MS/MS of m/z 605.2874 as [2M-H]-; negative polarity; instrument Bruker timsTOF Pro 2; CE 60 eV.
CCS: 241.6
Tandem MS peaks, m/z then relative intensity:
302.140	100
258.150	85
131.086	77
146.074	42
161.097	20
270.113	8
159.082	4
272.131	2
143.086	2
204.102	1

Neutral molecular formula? C17H21NO4
Resolved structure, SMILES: COc1cc(C2(C(=O)N3CCC(C(=O)O)C3)CC2)ccc1C
